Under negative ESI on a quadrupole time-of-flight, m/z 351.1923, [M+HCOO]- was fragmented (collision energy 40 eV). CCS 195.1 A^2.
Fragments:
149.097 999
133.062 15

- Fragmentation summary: 149.097 C10H13O-
- Note: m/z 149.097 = C10H13O-
- Formula: C17H26N2O3
- Detected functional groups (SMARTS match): amide, alcohol, secondary amine, benzene ring, pyrrolidine
- Give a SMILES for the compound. CC(C)(C)c1ccc(OCCNC(=O)C2CC(O)CN2)cc1
